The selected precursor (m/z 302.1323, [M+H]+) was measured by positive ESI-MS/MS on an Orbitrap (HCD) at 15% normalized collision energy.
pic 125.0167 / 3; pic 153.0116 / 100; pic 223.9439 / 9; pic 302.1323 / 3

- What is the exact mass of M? 301.1249
- Formula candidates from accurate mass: C16H19N3OS (+0.5 ppm), C8H23N5O3S2 (+2.6 ppm), C11H14F3N7 (-4.2 ppm), C13H17F6N (-5.0 ppm); 14 CHNOPSFCl formulas within 5 ppm
- Assigned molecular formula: C16H19N3OS
- What's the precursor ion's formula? C16H20N3OS+
- Canonical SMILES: CCC(C)c1ccc(NC(=O)CSc2ncccn2)cc1
